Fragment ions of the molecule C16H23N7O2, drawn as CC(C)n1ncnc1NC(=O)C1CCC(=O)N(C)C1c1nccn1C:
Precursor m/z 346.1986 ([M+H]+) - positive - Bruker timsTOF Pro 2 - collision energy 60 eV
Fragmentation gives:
121.076;100.0 | 138.055;71.4 | 111.031;60.2 | 135.092;35.7 | 133.076;34.7 | 124.087;26.0 | 110.060;19.0 | 84.045;17.7 | 83.061;16.4 | 163.087;12.9 | 161.072;11.8 | 120.069;10.6 | 95.061;10.0 | 96.045;10.0 | 189.066;6.6 | 119.061;6.1 | 106.053;6.0 | 109.040;5.2 | 220.109;4.8 | 96.069;4.6
CCS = 182.2
